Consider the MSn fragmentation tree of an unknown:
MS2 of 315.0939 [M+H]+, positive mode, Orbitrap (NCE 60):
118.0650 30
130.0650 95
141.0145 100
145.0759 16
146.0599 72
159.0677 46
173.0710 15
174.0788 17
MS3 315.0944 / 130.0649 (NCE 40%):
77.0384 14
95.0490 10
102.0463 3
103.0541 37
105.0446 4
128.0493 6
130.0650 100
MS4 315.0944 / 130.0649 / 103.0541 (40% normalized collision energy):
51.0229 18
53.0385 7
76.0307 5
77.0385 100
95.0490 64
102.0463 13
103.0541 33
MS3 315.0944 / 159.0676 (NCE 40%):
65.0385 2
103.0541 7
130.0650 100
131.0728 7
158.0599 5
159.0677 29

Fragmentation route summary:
C17H13F2N2O2+, minus C8H5F2NO2 gives C9H8N+, minus CHN gives C8H7+
C17H13F2N2O2+, minus C7H4F2NO gives C10H9NO+
1. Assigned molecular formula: C17H12F2N2O2
2. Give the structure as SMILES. O=C(NCc1ccnc(-c2ccco2)c1)c1c(F)cccc1F
3. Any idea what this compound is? 2,6-difluoro-N-{[2-(furan-2-yl)pyridin-4-yl]methyl}benzamide
